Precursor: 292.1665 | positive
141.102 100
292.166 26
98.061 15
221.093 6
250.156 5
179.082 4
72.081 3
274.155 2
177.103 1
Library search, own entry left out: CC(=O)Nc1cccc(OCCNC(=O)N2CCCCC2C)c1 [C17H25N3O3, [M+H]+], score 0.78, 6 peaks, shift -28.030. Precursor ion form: [M+H]+. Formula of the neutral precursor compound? C15H21N3O3. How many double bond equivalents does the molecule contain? 7. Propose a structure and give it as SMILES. CC(=O)Nc1cccc(OCCNC(=O)N2CCCC2)c1. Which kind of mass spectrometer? Bruker timsTOF Pro 2. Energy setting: 20 eV. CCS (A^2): 160.1.
